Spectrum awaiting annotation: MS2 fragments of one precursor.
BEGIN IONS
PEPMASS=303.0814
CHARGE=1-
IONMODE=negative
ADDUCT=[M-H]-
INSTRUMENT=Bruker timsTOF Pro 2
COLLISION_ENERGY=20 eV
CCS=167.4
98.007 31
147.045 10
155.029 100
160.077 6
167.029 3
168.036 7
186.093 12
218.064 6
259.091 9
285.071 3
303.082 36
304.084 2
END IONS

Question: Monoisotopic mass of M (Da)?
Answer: 304.0882
Question: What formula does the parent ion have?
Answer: C15H15N2O3S-
Question: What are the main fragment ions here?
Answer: 285.071 C15H13N2O2S-, 259.091 C14H15N2OS-, 168.036 C7H8N2OS-, 167.029 C7H7N2OS-, 160.077 C10H10NO-, 155.029 C6H7N2OS-, 147.045 C9H7O2-, 98.007 C4H4NS-
Question: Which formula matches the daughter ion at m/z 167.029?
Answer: C7H7N2OS-
Question: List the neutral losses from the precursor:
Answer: H2O (water) to 285.071; CO2 (carbon dioxide) to 259.091
Question: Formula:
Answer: C15H16N2O3S
Question: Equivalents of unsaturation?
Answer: 9
Question: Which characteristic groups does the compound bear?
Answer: carboxylic acid, amide, benzene ring
Question: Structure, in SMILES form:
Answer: Cc1nscc1C(=O)N(C)C(Cc1ccccc1)C(=O)O
